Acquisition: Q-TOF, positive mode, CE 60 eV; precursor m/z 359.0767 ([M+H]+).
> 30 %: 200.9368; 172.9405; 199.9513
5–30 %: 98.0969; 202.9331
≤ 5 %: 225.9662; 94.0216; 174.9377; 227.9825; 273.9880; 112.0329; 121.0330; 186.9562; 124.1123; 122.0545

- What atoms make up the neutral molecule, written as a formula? C15H20BrFN2O2
- Structure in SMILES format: O=C(NC(CO)CN1CCCCC1)c1cc(F)cc(Br)c1
- Which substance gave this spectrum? 3-bromo-5-fluoro-N-[1-hydroxy-3-(piperidin-1-yl)propan-2-yl]benzamide
